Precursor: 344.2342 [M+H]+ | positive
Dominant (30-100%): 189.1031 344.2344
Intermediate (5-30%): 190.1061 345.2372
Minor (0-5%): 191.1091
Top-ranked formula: C20H29N3O2
Formula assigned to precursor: C20H30N3O2+
Determine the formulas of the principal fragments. 189.1031 C11H13N2O+
Tentative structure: CC1CCC(N(C)C(=O)CN2CCCc3c(C(N)=O)cccc32)CC1
MS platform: Bruker timsTOF Pro 2
CE: 20 eV
Collision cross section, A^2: 192.5
